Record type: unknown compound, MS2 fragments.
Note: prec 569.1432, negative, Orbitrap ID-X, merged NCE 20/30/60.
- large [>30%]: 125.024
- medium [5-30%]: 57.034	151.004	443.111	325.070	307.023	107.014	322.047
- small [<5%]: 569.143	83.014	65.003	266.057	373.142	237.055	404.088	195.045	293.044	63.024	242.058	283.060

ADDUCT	[M-H]-
FORMULA	C32H26O10
SMILES	COc1ccc(C2Oc3cc(O)cc(O)c3C(=O)C2C2C(=O)c3c(O)cc(O)cc3OC2c2ccc(OC)cc2)cc1
NAME	(-)-CHAMAEJASMENIN B
